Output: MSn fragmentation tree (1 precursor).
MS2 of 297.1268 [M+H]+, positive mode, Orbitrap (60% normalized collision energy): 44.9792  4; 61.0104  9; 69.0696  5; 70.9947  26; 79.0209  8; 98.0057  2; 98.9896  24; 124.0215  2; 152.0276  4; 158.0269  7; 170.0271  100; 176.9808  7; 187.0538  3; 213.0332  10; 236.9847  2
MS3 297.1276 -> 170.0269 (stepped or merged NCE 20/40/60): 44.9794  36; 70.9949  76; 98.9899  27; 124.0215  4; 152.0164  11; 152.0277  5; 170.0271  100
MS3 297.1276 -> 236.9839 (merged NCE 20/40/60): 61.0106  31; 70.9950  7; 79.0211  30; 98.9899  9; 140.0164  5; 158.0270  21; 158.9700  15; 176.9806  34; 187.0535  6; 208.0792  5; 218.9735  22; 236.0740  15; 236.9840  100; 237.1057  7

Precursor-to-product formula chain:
C14H21N2O3S+ -(C7H13NO)-> C7H8NO2S+
FORMULA	C14H20N2O3S
SMILES	COC(=O)c1nc(CCNC(=O)C(C)C2CC2)sc1C
